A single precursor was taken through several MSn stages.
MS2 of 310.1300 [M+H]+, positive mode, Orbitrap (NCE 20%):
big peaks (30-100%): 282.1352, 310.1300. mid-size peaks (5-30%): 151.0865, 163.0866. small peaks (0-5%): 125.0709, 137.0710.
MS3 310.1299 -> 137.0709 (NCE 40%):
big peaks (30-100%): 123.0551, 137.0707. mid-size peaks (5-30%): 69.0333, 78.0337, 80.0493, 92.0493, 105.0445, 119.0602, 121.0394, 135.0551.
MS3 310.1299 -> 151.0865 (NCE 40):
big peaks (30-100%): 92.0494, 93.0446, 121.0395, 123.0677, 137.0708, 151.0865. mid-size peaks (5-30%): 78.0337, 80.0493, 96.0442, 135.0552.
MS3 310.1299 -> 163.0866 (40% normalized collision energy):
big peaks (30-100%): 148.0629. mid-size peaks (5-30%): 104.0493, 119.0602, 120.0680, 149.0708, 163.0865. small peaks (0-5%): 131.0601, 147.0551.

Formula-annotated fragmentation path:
C16H16N5O2+ -(C9H7N3O)-> C7H9N2O+
C16H16N5O2+ -(C8H5N3O)-> C8H11N2O+
C16H16N5O2+ -(C7H5N3O)-> C9H11N2O+
formula	C16H15N5O2
smiles	COc1cc(N2CCN(c3ccc(C#N)cn3)CC2=O)ccn1
